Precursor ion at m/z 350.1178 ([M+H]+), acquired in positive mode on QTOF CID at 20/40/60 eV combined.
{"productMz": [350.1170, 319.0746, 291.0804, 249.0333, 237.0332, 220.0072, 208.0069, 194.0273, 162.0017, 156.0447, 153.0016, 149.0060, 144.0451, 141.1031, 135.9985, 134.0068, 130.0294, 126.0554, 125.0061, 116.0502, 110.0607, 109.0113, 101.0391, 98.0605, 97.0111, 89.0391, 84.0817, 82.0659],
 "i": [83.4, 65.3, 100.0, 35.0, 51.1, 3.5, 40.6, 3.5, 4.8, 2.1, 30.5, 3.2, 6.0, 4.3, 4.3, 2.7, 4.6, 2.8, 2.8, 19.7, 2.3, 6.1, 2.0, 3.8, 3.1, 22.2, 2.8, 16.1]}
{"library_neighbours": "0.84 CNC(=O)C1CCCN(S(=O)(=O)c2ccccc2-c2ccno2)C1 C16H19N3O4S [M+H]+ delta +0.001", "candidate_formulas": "C8H19Cl2F2N9 (-0.9 ppm), C14H13F2N7O2 (+1.8 ppm), C13H17F6NO3 (-2.1 ppm), C16H19N3O4S (+2.6 ppm), C14H21FNO6P (+4.2 ppm); 88 CHNOPSFCl formulas within 10 ppm", "formula": "C16H19N3O4S", "fragments": "319.0746 C15H15N2O4S+; 291.0804 C14H15N2O3S+; 237.0332 C10H9N2O3S+", "smiles": "c1(-c2ccno2)ccccc1S(=O)(=O)N1CCC(C(=O)NC)CC1", "name": "N-methyl-1-[2-(1,2-oxazol-5-yl)benzenesulfonyl]piperidine-4-carboxamide"}
